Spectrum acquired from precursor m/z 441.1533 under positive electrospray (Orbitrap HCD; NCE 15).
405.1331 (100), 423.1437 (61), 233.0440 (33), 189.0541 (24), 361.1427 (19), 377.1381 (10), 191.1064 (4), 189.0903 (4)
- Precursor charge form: [M+H]+
- Based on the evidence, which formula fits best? C24H24O8
- Annotate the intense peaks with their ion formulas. 423.1437 C24H23O7+; 405.1331 C24H21O6+; 233.0440 C12H9O5+
- Any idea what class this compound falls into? Phenylpropanoids and polyketides / Depsides and depsidones
- Biosynthetic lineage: Polyketides > Aromatic polyketides > Depsidones
- Suggested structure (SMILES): c1(OC)cc(C(C)=CC)c2c(c1C)OC(=O)c1c(C(C)=CC(=O)O)cc(O)c(CO)c1O2
- Best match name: Auranticin A
- Taxa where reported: Pycnidiophora aurantiaca
